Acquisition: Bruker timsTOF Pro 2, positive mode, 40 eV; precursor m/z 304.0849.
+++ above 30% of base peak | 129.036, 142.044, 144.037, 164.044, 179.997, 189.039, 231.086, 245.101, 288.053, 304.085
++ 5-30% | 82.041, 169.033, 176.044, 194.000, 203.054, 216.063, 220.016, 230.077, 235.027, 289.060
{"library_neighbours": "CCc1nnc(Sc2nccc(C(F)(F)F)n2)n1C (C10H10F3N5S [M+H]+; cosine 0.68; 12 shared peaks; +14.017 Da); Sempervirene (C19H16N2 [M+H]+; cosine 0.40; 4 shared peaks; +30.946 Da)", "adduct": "[M+H]+", "neutral_mass": "303.0766", "formula": "C11H12F3N5S", "precursor_ion": "C11H13F3N5S+", "smiles": "CC(C)c1nnc(Sc2nccc(C(F)(F)F)n2)n1C", "name": "2-{[4-methyl-5-(propan-2-yl)-4H-1,2,4-triazol-3-yl]sulfanyl}-4-(trifluoromethyl)pyrimidine"}
